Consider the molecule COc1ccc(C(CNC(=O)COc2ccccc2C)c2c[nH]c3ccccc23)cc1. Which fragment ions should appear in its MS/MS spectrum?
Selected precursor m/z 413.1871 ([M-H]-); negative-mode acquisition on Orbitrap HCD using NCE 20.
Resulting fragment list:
106.0652 ... 7 "C7H8N-" | 107.0494 ... 6 "C7H7O-" | 164.0703 ... 100 "C9H10NO2-" | 220.0747 ... 4 "C15H10NO-" | 413.1846 ... 54 "C26H25N2O3-"
